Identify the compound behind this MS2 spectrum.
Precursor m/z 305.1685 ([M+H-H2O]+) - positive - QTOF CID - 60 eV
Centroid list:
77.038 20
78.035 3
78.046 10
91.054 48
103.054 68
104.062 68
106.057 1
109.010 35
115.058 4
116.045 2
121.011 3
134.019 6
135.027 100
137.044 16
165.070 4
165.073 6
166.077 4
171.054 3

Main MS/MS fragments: 135.027 C8H7S+; 134.019 C8H6S+; 109.010 C6H5S+; 104.062 C8H8+; 103.054 C8H7+; 91.054 C7H7+; 78.046 C6H6+; 77.038 C6H5+
Composition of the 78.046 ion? C6H6+
Provide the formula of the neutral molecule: C17H26N2O2S
Unsaturation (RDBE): 6
Functional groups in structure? alcohol; urea; thioether; benzene ring
Compound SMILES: CCSc1ccc(C(C)NC(=O)NCC2CCC(O)C2)cc1
Which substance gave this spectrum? 1-{1-[4-(ethylsulfanyl)phenyl]ethyl}-3-[(3-hydroxycyclopentyl)methyl]urea
